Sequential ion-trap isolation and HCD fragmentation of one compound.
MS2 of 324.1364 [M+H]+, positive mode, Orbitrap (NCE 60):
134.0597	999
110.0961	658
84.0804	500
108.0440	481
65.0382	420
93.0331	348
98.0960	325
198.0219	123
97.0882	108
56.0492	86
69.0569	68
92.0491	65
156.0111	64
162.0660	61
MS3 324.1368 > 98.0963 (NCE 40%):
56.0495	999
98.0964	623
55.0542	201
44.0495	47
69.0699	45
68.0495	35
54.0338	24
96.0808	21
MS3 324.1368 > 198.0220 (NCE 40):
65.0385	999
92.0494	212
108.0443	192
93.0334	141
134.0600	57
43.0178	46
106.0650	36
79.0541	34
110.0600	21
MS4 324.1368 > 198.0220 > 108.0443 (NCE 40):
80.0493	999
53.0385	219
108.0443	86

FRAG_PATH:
C15H22N3O3S+ -(C9H10N2O3S)-> C6H12N+
C15H22N3O3S+ -(C7H14N2)-> C8H8NO3S+
Molecular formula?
C15H21N3O3S
Suggested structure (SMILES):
CC(=O)Nc1ccc(S(=O)(=O)N2CC(N3CCCC3)C2)cc1
